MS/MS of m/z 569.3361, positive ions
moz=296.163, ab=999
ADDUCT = [2M+Na]+
FORMULA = C17H23NO2
FRAGMENTS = 296.163 C17H23NNaO2+
INSTRUMENT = Bruker timsTOF Pro 2
COLLISION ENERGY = 20/40/60 eV combined
CCS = 248.2
